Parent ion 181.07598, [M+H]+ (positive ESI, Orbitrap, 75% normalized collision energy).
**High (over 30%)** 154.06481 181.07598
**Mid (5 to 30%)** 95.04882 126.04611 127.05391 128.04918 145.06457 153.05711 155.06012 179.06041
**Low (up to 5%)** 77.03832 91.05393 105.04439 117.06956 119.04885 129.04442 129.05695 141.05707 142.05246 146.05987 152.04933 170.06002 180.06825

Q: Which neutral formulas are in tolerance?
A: C12H8N2 (-0.2 ppm)
Q: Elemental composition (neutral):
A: C12H8N2
Q: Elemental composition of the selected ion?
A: C12H9N2+
Q: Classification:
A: Organoheterocyclic compounds / Phenanthrolines
Q: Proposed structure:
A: c1cnc2c(c1)ccc1cccnc12
Q: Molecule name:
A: 1,10-phenanthroline
